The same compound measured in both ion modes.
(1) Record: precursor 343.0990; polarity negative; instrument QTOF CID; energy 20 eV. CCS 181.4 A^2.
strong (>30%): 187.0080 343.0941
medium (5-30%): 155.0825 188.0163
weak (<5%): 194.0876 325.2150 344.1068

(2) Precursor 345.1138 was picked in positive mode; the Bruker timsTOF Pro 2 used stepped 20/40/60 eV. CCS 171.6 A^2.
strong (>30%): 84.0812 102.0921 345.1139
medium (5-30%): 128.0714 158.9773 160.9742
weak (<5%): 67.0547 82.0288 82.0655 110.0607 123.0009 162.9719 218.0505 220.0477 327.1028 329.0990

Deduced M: 344.1063 from 343.0990 as [M-H]-, 344.1065 from 345.1138 as [M+H]+.
FORMULA: C16H22Cl2N2O2
FRAGMENTS: from the [M+H]+ precursor, 218.0505 C10H14Cl2N+, 128.0714 C6H10NO2+, 110.0607 C6H8NO+, 102.0921 C5H12NO+, 84.0812 C5H10N+
SMILES: CC(C)(CNC(=O)N1CCCC(O)C1)c1ccc(Cl)c(Cl)c1
NAME: N-[2-(3,4-dichlorophenyl)-2-methylpropyl]-3-hydroxypiperidine-1-carboxamide
